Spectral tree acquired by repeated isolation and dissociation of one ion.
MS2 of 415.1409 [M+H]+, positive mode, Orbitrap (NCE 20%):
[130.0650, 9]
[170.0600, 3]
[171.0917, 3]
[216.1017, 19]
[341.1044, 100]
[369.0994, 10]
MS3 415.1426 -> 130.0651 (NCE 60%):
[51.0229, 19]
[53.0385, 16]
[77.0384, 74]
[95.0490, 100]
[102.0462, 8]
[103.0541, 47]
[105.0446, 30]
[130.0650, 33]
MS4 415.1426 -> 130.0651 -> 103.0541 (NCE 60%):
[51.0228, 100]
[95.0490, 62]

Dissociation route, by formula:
C22H24ClN2O4+ -(C13H16ClNO4)-> C9H8N+ -(CHN)-> C8H7+
FORMULA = C22H23ClN2O4
SMILES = CCOC(=O)C(Cc1c[nH]c2ccccc12)NC(=O)COc1ccc(Cl)c(C)c1
